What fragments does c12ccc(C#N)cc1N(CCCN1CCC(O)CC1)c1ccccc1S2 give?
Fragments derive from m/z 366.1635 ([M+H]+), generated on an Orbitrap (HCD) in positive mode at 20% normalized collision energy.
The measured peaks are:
strong (>30%): 366.1626 142.1220
medium (5-30%): 114.0908 98.0958
weak (<5%): 154.0517
